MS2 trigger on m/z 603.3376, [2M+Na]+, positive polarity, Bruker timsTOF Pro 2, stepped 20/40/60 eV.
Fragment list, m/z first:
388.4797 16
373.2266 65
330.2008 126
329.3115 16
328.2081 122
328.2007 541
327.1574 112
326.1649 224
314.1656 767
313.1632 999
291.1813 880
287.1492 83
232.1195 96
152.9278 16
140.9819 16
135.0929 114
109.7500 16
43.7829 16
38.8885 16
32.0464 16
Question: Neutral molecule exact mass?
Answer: 290.1743
Question: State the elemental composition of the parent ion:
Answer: C30H44N8NaO4+
Question: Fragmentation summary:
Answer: 313.1632 C15H22N4NaO2+; 135.0929 C8H11N2+
Question: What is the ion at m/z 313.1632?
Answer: C15H22N4NaO2+
Question: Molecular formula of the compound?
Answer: C15H22N4O2
Question: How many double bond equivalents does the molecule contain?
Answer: 7
Question: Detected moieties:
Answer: amide, secondary amine, pyrrolidine, pyrazole
Question: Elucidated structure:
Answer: Cn1nc(CNC(=O)C23CNCC2COC3)cc1C1CC1
